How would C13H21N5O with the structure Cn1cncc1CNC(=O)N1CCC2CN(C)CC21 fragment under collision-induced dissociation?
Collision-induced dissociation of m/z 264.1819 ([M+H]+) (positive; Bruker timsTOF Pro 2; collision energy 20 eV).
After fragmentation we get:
83.0602	35	C4H7N2+
95.0606	45	C5H7N2+
127.1231	57	C7H15N2+
138.0663	100	C6H8N3O+
153.1016	16	C8H13N2O+
168.1133	10	C8H14N3O+
182.1279	3	C9H16N3O+
264.1821	49	C13H22N5O+
Ion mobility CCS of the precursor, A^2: 166.5
